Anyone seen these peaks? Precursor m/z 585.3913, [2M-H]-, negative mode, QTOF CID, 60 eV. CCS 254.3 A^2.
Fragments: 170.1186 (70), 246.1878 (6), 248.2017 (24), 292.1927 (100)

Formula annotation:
C17H27NO3
Can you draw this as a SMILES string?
O=C(NC(CC1CCCCC1)C(=O)O)C1CCC2CC2C1
Chemical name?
2-({bicyclo[4.1.0]heptan-3-yl}formamido)-3-cyclohexylpropanoic acid
